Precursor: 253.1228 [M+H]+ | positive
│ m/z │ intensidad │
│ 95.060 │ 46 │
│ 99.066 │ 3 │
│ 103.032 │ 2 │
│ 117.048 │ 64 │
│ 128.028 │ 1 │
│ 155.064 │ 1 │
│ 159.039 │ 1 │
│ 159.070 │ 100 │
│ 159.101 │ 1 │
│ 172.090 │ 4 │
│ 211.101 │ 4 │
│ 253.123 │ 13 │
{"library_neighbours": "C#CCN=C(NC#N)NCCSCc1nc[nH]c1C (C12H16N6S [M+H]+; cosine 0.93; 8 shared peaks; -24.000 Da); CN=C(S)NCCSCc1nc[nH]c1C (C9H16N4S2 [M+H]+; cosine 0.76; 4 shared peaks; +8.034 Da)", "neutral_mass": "252.1157", "formula": "C10H16N6S", "precursor_ion": "C10H17N6S+", "groups": "nitrile; guanidine; thioether; imidazole", "smiles": "CN=C(NC#N)NCCSCc1nc[nH]c1C", "name": "cimetidine", "instrument": "Orbitrap ID-X", "collision_energy": "NCE 20%"}
